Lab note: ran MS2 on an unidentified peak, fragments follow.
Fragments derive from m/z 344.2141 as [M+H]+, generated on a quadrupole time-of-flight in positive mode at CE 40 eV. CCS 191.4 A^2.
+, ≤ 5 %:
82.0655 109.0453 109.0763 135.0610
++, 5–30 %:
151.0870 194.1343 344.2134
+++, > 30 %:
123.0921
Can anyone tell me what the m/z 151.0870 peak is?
C8H11N2O+
Neutral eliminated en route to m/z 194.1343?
C8H10N2O
Which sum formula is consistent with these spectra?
C20H26FN3O
Q: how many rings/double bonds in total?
9
Canonical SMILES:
Cc1nn(C)c(C)c1CC(=O)N1CCC(Cc2ccc(F)cc2)CC1
